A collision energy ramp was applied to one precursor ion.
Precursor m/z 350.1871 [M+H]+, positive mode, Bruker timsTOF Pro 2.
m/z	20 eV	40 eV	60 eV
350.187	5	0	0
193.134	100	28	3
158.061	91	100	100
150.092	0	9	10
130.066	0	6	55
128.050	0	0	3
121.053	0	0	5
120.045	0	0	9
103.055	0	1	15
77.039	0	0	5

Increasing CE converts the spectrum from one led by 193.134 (C11H17N2O+) to one led by 158.061 (C10H8NO+).
formula	C21H23N3O2
smiles	COc1ccccc1N1CCN(C(=O)c2c(C)[nH]c3ccccc23)CC1
name	3-[4-(2-methoxyphenyl)piperazine-1-carbonyl]-2-methyl-1H-indole
